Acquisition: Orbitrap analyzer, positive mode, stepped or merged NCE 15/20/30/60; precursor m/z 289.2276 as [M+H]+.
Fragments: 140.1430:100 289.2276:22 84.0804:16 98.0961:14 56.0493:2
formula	C18H28N2O
smiles	CCCCN1CCCCC1C(=O)Nc1c(C)cccc1C
name	Levobupivacaine
